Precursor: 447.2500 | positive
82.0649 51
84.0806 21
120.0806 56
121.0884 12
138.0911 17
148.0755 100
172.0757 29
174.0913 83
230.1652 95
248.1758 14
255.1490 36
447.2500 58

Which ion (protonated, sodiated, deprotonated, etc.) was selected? [M+H]+. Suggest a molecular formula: C25H30N6O2. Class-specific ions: 84.0806 = tetrahydropyridinium (piperidine type). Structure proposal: Cc1ccc(-n2cc(C(=O)N3CCC(NC(=O)c4cccc(N(C)C)c4)CC3)nn2)cc1C. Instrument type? Orbitrap ID-X. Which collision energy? stepped or merged NCE 20/30/60.
